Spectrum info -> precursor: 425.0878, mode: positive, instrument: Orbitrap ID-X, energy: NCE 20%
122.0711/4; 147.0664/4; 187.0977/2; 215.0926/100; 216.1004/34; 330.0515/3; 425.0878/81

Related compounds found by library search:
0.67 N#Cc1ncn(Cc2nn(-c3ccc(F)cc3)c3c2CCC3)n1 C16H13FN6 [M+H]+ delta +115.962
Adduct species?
[M+H]+
Top-ranked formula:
C18H15F3N4O3S
Can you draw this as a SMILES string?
O=S(=O)(NCCn1ccn2nc(-c3ccco3)cc12)c1ccc(C(F)(F)F)cc1
